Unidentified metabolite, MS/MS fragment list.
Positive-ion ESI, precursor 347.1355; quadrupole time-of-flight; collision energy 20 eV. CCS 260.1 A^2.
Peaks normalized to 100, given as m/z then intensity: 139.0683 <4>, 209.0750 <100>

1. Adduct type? [M+H]+
2. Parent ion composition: C14H21F2N4O2S+
3. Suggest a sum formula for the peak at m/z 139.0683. C4H9F2N2O+
4. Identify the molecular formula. C14H20F2N4O2S
5. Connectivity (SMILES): O=C(CNC(=O)Nc1ncc(C2CCCCC2)s1)NCC(F)F
